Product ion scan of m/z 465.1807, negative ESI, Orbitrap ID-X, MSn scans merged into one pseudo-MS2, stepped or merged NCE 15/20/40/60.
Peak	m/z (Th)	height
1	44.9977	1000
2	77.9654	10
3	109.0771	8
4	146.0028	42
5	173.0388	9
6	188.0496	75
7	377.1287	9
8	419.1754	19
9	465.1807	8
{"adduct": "[M+HCOO]-", "neutral_mass": "420.1831", "candidate_formulas": "C16H32F3N2O3PS (+0.4 ppm), C20H28N4O4S (-1.5 ppm), C22H29ClF4O (-4.3 ppm); 77 CHNOPSFCl formulas within 5 ppm", "formula": "C20H28N4O4S", "fragments": "188.0496 C6H10N3O2S-; 146.0028 C3H4N3O2S-", "smiles": "COc1ccccc1CNC(=O)C1CCN(S(=O)(=O)c2cn(C(C)C)cn2)CC1", "name": "N-[(2-METHOXYPHENYL)METHYL]-1-{[1-(PROPAN-2-YL)-1H-IMIDAZOL-4-YL]SULFONYL}PIPERIDINE-4-CARBOXAMIDE"}
